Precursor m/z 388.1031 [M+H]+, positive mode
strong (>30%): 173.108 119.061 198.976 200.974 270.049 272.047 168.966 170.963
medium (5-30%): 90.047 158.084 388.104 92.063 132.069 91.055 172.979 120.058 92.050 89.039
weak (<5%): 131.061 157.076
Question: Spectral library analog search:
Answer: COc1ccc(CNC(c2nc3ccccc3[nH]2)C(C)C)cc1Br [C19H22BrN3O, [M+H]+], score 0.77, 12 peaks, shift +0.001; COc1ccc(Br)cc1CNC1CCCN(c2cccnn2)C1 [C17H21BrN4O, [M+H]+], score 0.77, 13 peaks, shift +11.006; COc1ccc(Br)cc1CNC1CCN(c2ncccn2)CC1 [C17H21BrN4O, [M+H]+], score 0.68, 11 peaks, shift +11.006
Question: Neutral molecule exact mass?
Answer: 387.0946
Question: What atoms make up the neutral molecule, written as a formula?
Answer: C19H22BrN3O
Question: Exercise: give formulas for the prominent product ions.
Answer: 270.049 C12H17BrNO+, 198.976 C8H8BrO+, 173.108 C11H13N2+, 168.966 C7H6Br+, 119.061 C7H7N2+
Question: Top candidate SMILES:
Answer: C(C)(C)C(NCc1cc(Br)ccc1OC)c1nc2ccccc2[nH]1
Question: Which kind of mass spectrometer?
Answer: Bruker timsTOF Pro 2
Question: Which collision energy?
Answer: stepped 20/40/60 eV
Question: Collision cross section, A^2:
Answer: 181.1
